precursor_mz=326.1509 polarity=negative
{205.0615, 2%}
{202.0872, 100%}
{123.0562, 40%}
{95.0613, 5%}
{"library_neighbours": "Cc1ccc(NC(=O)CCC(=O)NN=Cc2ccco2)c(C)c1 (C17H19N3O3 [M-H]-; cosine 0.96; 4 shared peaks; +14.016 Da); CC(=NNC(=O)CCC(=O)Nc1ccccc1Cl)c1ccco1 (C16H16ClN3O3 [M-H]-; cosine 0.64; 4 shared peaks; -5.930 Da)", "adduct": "[M-H]-", "neutral_mass": "327.1583", "formula": "C18H21N3O3", "fragments": "202.0872 C12H12NO2-; 123.0562 C6H7N2O-; 95.0613 C5H7N2-", "smiles": "CC(=NNC(=O)CCC(=O)Nc1ccc(C)c(C)c1)c1ccco1", "instrument": "Orbitrap ID-X", "collision_energy": "NCE 20%"}
